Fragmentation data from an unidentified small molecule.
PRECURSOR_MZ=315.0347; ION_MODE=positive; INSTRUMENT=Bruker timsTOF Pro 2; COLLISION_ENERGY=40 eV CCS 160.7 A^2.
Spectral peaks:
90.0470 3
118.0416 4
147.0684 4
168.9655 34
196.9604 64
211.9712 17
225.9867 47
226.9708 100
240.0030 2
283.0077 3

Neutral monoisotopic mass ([M+H]+): 315.0347 - 1.0073 = 314.0274 Da
The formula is C12H15BrN2O3 (+2.6 ppm, RDBE 6).
Annotated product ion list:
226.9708 C9H8BrO2+, loss of C3H8N2O
225.9867 C9H9BrNO+, loss of C3H7NO2
211.9712 C8H7BrNO+, loss of C4H9NO2
196.9604 C8H6BrO+, loss of C4H10N2O2
168.9655 C7H6Br+, loss of C5H10N2O3
147.0684 C9H9NO+, loss of C3H7BrNO2
118.0416 C8H6O+, loss of C4H10BrN2O2
90.0470 C7H6+, loss of C5H10BrN2O3
Observed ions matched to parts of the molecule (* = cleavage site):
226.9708 *Cc1cc(Br)ccc1C(=O)OC
225.9867 *C(=O)c1ccc(Br)cc1CN(*)C
196.9604 *Cc1cc(Br)ccc1C(*)=O
168.9655 *Cc1cc(Br)ccc1*
Note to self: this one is COC(=O)c1ccc(Br)cc1CN(C)CC(N)=O, C12H15BrN2O3.
